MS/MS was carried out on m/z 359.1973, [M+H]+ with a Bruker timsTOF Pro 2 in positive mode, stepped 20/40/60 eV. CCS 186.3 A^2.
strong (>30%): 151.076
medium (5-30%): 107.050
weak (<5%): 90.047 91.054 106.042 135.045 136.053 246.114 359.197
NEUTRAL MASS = 358.1893
FRAGMENTS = 151.076 C9H11O2+, 135.045 C8H7O2+, 107.050 C7H7O+
DIAGNOSTIC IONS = 107.050 = hydroxybenzyl
FORMULA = C20H26N2O4
NAME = 3-{[(2S,4R)-1-[(3,4-dimethoxyphenyl)methyl]-4-methoxypyrrolidin-2-yl]methoxy}pyridine
SMILES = COc1ccc(CN2CC(OC)CC2COc2cccnc2)cc1OC
